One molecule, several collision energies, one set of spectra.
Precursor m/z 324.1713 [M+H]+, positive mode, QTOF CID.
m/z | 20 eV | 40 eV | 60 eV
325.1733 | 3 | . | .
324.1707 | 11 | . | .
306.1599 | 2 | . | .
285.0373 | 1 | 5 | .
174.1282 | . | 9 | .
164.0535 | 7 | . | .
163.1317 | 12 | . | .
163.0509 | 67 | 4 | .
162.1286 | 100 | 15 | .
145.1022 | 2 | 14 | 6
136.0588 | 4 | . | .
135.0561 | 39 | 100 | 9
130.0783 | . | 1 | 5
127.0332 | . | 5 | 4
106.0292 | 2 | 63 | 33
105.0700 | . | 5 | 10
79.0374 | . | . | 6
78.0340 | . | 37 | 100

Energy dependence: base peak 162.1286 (C11H16N+) at low CE -> 78.0340 (C5H4N+) at high CE.
Q: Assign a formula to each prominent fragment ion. 163.0509 C8H7N2O2+; 162.1286 C11H16N+; 145.1022 C11H13+; 135.0561 C7H7N2O+; 106.0292 C6H4NO+; 105.0700 C8H9+; 78.0340 C5H4N+. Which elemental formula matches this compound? C19H21N3O2. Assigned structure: Cc1ccccc1C1CCN(C(=O)CNC(=O)c2ccccn2)C1.
